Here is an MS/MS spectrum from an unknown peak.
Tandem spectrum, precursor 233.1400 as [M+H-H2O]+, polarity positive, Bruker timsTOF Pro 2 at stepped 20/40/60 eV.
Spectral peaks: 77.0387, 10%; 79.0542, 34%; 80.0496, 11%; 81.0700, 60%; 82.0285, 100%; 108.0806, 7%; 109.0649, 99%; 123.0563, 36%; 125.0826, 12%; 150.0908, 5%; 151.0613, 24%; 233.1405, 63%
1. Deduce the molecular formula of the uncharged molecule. C12H18N4O2
2. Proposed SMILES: CC(O)(CC(=O)N1CC(n2ccnn2)C1)C1CC1
